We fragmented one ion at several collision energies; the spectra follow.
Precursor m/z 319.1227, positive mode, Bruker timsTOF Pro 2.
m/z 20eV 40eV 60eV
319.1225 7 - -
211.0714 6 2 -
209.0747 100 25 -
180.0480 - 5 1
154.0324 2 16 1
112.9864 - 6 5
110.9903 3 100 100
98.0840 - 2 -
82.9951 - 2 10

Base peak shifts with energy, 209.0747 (C10H13N2OS+) first, then 110.9903 (C5H3OS+) at the top of the ramp.
{"adduct": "[M+H]+", "fragments": "209.0747 C10H13N2OS+; 154.0324 C7H8NOS+; 110.9903 C5H3OS+; 82.9951 C4H3S+", "formula": "C15H18N4O2S", "smiles": "O=C(c1ccsc1)N1CCN(Cc2nnc(C3CC3)o2)CC1"}
